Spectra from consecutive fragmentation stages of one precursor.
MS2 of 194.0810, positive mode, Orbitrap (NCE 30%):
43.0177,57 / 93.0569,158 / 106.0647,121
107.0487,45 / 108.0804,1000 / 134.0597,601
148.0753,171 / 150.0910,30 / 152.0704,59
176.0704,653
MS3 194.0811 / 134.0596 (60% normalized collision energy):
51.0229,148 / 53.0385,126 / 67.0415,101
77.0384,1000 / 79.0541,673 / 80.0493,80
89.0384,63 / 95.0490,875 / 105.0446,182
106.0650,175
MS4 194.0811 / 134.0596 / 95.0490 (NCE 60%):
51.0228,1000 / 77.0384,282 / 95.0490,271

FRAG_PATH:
C10H12NO3+, minus C2H4O2 gives C8H8NO+, minus C2HN gives C6H7O+
ADDUCT	[M+H]+
FORMULA	C10H11NO3
SMILES	N(C(C)=O)c1cccc(C(=O)O)c1C
NAME	3-ACETAMIDO-2-METHYLBENZOIC ACID
